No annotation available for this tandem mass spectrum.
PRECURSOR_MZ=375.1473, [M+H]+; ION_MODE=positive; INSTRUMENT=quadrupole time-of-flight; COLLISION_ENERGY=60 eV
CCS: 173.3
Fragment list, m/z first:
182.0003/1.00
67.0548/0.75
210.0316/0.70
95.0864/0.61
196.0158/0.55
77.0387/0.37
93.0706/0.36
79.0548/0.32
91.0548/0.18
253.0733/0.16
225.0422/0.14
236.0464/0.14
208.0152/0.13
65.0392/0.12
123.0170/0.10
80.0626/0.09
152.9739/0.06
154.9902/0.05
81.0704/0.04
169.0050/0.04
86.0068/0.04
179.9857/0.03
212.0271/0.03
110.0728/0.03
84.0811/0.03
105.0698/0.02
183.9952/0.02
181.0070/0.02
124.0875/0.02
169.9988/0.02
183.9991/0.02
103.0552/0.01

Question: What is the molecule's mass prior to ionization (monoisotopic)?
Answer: 374.1388
Question: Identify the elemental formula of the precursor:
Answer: C16H22F3N4OS+
Question: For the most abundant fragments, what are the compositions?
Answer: 210.0316 C6H7F3N3S+; 182.0003 C4H3F3N3S+; 67.0548 C5H7+
Question: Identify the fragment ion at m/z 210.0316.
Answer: C6H7F3N3S+
Question: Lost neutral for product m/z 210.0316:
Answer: C10H15NO
Question: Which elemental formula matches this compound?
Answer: C16H21F3N4OS
Question: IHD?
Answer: 7
Question: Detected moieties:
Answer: amide; aniline nitrogen; trifluoromethyl
Question: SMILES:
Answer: C1CN(C(=O)C(CC=C)CC=C)CCN(c2nnc(C(F)(F)F)s2)C1
